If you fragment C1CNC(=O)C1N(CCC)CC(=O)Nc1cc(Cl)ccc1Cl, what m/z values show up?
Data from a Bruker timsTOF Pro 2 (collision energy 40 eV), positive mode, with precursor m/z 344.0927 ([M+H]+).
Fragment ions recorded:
strong (>30%): 119.073 [C8H9N+] 155.120 [C8H15N2O+]
medium (5-30%): 113.072 [C5H9N2O+] 127.124 [C7H15N2+] 118.066 105.070 98.096 [C6H12N+] 127.087 [C6H11N2O+] 85.077 [C4H9N2+]
weak (<5%): 150.094 [C9H12NO+] 188.002
